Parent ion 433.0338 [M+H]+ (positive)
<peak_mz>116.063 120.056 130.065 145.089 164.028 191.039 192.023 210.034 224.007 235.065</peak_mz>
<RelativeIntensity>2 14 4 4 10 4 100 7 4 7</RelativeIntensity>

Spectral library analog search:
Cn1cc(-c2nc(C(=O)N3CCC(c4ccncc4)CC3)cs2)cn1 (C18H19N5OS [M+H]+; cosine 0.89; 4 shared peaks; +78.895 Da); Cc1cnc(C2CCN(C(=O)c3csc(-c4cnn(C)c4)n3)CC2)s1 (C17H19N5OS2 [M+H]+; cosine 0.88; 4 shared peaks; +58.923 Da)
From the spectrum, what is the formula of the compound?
C18H17BrN4O2S
Which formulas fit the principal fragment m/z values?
235.065 C10H11N4OS+; 192.023 C8H6N3OS+; 164.028 C7H6N3S+
Which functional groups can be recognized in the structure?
amide; benzene ring; morpholine; pyrazole; thiazole; aryl bromide
Output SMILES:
c1(-c2cnn(C)c2)nc(C(=O)N2CCOC(c3ccc(Br)cc3)C2)cs1
Instrument:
Bruker timsTOF Pro 2
Which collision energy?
40 eV
CCS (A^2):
197.1
